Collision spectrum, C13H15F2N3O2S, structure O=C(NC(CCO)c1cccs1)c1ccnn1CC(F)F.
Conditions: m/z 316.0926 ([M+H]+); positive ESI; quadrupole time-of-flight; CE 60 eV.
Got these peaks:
66.0340/10 = C4H4N+ | 67.0544/15 | 77.0387/32 | 86.0401/30 | 93.0452/71 = C5H5N2+ | 95.0239/68 = C4H3N2O+ | 97.0106/47 = C5H5S+ | 111.0269/71 = C6H7S+ | 113.0512/100 = C5H6FN2+ | 136.0497/8 = C6H6N3O+ | 139.0307/50 = C6H4FN2O+ | 156.0580/11
Ion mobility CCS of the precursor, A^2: 169.5
